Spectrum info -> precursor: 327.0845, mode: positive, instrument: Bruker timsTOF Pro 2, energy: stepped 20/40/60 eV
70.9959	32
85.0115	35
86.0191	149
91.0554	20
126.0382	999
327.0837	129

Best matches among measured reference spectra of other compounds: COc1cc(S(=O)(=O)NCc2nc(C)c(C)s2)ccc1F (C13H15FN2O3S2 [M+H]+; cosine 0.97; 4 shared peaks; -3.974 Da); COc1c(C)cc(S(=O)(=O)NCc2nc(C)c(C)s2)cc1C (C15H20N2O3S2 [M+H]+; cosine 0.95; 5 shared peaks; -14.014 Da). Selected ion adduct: [M+H]+. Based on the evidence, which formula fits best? C14H18N2O3S2. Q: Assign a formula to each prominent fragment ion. 126.0382 C6H8NS+. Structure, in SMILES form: COc1ccc(C)cc1S(=O)(=O)NCc1nc(C)c(C)s1.
